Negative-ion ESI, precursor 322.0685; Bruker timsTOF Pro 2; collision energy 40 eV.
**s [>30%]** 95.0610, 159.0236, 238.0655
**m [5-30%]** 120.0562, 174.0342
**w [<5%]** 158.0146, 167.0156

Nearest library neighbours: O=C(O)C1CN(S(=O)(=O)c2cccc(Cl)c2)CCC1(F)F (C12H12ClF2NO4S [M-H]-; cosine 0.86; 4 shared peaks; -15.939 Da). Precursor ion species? [M-H]-. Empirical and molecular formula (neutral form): C11H15F2N3O4S. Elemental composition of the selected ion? C11H14F2N3O4S-. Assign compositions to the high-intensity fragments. 238.0655 C10H12N3O2S-, 174.0342 C5H8N3O2S-, 159.0236 C5H7N2O2S-, 95.0610 C5H7N2-. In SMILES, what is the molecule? Cc1nn(C)cc1S(=O)(=O)N1CCC(F)(F)C(C(=O)O)C1. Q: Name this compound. 1-[(1,3-dimethyl-1H-pyrazol-4-yl)sulfonyl]-4,4-difluoropiperidine-3-carboxylic acid.
